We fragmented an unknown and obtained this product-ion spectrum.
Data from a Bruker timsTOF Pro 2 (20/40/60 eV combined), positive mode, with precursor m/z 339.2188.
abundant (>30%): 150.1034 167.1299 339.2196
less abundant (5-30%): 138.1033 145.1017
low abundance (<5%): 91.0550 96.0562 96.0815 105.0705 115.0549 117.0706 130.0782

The [M+H]+ assignment implies a neutral mass of 339.2188 - 1.0073 = 338.2115 Da.
10 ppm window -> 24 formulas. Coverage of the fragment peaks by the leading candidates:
C17H27FN4O2 -0.8 ppm, 100%
C20H26N4O +2.5 ppm, 100%
C13H23FN10 +7.1 ppm, 100%
C17H30N4OS -7.4 ppm, 100%
C13H23FN10 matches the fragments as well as C20H26N4O; still, the formula is C20H26N4O (+2.5 ppm, RDBE 10).
Annotated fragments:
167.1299 C8H15N4+, loss of C12H12O
150.1034 C8H12N3+, loss of C12H15NO
145.1017 C11H13+, loss of C9H14N4O
138.1033 C7H12N3+, loss of C13H15NO
117.0706 C9H9+, loss of C11H18N4O
Which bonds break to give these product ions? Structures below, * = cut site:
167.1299 *NCc1nnc2n1CCCCC2
150.1034 *Cc1nnc2n1CCCCC2
145.1017 *Cc1ccc2c(c1)CCCC2
138.1033 *c1nnc2n1CCCCC2
Correct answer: O=C(Cc1ccc2c(c1)CCCC2)NCc1nnc2n1CCCCC2 with formula C20H26N4O
Positional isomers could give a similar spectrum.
